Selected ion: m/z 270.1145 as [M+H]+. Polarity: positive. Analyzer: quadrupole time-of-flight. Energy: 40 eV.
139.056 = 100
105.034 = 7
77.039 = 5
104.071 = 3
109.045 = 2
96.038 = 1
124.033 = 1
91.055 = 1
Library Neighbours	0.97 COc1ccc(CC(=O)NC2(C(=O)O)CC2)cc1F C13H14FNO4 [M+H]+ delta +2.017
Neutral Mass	269.1063
Candidate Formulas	C10H17F2NO5 (-0.9 ppm), C7H20N5O2PS (-1.1 ppm), C13H16FNO4 (+3.3 ppm), C11H13F2N5O (-5.9 ppm), C14H17F2NS (+8.3 ppm); 19 CHNOPSFCl formulas within 10 ppm
Formula	C13H16FNO4
Precursor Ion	C13H17FNO4+
Fragments	139.056 C8H8FO+, 104.071 C4H10NO2+
Name	2-[2-(3-fluoro-4-methoxyphenyl)acetamido]-2-methylpropanoic acid
Smiles	COc1ccc(CC(=O)NC(C)(C)C(=O)O)cc1F
